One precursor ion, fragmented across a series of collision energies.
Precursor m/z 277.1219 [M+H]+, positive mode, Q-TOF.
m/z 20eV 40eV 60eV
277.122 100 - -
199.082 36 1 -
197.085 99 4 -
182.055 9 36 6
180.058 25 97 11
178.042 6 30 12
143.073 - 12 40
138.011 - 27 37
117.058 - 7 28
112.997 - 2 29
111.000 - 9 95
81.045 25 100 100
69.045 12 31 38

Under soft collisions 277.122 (C14H18ClN4+) leads; under hard collisions 81.045 (C4H5N2+) leads.
{"fragments": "197.085 C10H14ClN2+, 180.058 C10H11ClN+, 178.042 C10H9ClN+, 143.073 C10H9N+, 138.011 C7H5ClN+, 117.058 C8H7N+, 111.000 C6H4Cl+, 81.045 C4H5N2+", "formula": "C14H17ClN4", "smiles": "Clc1cccc(N2CCC(NCc3ncc[nH]3)C2)c1", "name": "1-(3-chlorophenyl)-N-[(1H-imidazol-2-yl)methyl]pyrrolidin-3-amine"}
